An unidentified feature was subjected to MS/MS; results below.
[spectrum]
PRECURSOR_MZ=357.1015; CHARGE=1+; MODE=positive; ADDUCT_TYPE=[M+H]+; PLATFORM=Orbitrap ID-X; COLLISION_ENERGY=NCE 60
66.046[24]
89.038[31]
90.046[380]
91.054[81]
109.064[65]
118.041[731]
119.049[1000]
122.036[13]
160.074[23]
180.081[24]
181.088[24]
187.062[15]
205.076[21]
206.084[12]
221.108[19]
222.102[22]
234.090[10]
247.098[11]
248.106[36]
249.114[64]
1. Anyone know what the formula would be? C17H16N4O3S
2. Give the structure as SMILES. CS(=O)(=O)Cc1ccc(C(=O)Nc2cccc(-c3ncn[nH]3)c2)cc1
